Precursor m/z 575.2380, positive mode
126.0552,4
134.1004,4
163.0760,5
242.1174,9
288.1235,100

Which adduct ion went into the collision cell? [2M+H]+
Monoisotopic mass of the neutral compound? 287.1158
Molecular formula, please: C16H17NO4
Equivalents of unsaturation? 9
Predicted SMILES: CCC(NC(=O)c1coc(C)c1)(C(=O)O)c1ccccc1
Instrument: Bruker timsTOF Pro 2
Which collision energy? 20 eV
CCS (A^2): 235.4
